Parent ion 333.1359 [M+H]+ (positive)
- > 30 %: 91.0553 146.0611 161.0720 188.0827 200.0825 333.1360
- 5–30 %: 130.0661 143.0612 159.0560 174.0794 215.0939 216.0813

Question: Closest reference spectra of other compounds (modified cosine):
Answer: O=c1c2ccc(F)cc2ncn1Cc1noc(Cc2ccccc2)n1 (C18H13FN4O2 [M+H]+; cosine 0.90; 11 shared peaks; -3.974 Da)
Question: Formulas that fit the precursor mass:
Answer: C19H16N4O2 (+3.9 ppm), C24H16N2 (-8.2 ppm), C13H21FN4O3S (-9.7 ppm), C11H24O11 (-9.7 ppm); 66 CHNOPSFCl formulas within 10 ppm
Question: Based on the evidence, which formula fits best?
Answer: C19H16N4O2
Question: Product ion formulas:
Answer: 215.0939 C11H11N4O+, 174.0794 C10H10N2O+, 161.0720 C9H9N2O+, 143.0612 C9H7N2+, 91.0553 C7H7+
Question: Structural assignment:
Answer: c1(Cc2ccccc2)nc(Cn2cnc3ccc(C)cc3c2=O)no1
Question: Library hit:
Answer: 3-[(5-benzyl-1,2,4-oxadiazol-3-yl)methyl]-6-methyl-3,4-dihydroquinazolin-4-one
Question: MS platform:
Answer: Bruker timsTOF Pro 2
Question: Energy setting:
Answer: 40 eV
